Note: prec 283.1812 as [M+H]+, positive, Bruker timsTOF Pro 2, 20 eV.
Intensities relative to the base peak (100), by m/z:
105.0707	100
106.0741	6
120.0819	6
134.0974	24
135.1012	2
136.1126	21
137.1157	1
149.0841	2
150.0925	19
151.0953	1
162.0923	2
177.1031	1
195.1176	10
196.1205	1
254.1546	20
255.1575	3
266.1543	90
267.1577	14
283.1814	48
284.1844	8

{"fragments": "266.1543 C18H20NO+; 254.1546 C17H20NO+; 136.1126 C9H14N+; 134.0974 C9H12N+; 105.0707 C8H9+", "formula": "C18H22N2O", "rdbe": "9", "smiles": "Cc1ccccc1CN(C)C(=O)C(CN)c1ccccc1"}
